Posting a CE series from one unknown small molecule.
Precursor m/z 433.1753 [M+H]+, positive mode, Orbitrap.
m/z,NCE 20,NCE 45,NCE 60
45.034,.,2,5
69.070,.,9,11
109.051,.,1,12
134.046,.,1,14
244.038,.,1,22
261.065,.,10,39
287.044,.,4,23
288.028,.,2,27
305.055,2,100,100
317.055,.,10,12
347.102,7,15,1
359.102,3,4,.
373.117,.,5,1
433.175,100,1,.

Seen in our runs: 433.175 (C20H26ClN6O3+) tops the low-energy scan, 305.055 (C12H10ClN6O2+) tops the high-energy scan.
fragments	347.102 C15H16ClN6O2+; 317.055 C13H10ClN6O2+; 305.055 C12H10ClN6O2+; 288.028 C12H7ClN5O2+; 287.044 C12H8ClN6O+; 261.065 C11H10ClN6+; 244.038 C11H7ClN5+; 69.070 C5H9+
formula	C20H25ClN6O3
class	Imidazopyrimidines / Purines and purine derivatives
smiles	CC(C)C(CO)Nc1nc(Nc2ccc(C(=O)O)c(Cl)c2)c2ncn(C(C)C)c2n1
name	Purvalanol B
